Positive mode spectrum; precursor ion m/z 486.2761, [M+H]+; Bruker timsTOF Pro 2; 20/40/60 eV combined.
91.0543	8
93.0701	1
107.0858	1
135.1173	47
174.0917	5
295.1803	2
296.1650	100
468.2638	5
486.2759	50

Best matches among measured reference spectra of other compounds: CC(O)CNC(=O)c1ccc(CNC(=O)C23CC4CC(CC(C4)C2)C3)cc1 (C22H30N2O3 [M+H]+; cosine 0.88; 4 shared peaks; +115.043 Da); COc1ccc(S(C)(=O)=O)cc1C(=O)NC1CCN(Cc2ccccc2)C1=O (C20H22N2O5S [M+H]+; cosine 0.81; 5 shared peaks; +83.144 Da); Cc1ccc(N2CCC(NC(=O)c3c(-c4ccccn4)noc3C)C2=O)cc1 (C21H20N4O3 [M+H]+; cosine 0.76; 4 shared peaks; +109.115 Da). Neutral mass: 485.2678. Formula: C30H35N3O3. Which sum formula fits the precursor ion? C30H36N3O3+. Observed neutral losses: H2O (water) to 468.2638. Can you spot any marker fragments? 91.0543 = benzyl/tropylium. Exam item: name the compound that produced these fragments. N-({4-[(1-benzyl-2-oxopyrrolidin-3-yl)carbamoyl]phenyl}methyl)adamantane-1-carboxamide. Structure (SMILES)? O=C(NC1CCN(Cc2ccccc2)C1=O)c1ccc(CNC(=O)C23CC4CC(CC(C4)C2)C3)cc1.
